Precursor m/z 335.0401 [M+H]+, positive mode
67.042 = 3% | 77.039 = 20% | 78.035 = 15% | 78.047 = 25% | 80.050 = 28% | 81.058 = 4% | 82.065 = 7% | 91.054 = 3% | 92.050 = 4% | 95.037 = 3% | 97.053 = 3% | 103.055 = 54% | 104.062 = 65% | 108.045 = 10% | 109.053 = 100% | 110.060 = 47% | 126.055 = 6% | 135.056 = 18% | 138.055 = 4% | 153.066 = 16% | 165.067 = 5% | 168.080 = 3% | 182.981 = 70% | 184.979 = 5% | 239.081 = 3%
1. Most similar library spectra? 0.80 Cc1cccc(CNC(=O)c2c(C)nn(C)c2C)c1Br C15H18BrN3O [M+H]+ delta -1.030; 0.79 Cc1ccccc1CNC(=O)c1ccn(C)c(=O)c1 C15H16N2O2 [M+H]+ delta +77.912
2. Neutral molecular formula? C15H15BrN2O2
3. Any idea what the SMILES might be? c1ccc(C)c(Br)c1CNC(=O)c1ccn(C)c(=O)c1
4. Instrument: Bruker timsTOF Pro 2
5. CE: 60 eV
6. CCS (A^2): 174.7
